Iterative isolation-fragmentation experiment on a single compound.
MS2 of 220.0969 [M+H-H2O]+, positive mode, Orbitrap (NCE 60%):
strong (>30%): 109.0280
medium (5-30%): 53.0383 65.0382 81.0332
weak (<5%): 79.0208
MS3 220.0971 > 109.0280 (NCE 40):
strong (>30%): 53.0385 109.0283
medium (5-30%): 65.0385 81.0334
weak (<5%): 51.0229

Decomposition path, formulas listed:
C12H14NO3+ -(C6H9NO)-> C6H5O2+
{"formula": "C12H15NO4", "smiles": "Cc1ccoc1C(=O)NC1CCC(C(=O)O)C1"}
